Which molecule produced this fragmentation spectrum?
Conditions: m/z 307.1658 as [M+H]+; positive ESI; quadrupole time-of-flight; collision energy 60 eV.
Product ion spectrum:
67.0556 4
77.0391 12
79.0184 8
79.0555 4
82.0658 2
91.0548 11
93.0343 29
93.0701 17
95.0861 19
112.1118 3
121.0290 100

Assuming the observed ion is [M+H]+, M is 307.1658 - 1.0073 = 306.1585 Da.
Elemental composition C16H22N2O4 (+1.8 ppm, RDBE 7), picked from 25 formulas within 10 ppm.
The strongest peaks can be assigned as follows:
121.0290 C7H5O2+, loss of C9H18N2O2
95.0861 C7H11+, loss of C9H12N2O4
93.0701 C7H9+, loss of C9H14N2O4
93.0343 C6H5O+, loss of C10H18N2O3
91.0548 C7H7+, loss of C9H16N2O4
79.0184 C5H3O+, loss of C11H20N2O3
77.0391 C6H5+, loss of C10H18N2O4
Interpreted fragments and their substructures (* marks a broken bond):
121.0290 *Cc1cc(C(*)=O)c(C)o1
95.0861 *C(C1CC1)C1CC1
93.0701 *C(C1CC1)C1CC1
93.0343 *Cc1cc(*)c(C)o1
Confirmed: COC(=O)c1cc(CNC(=O)NC(C2CC2)C2CC2)oc1C (C16H22N2O4).
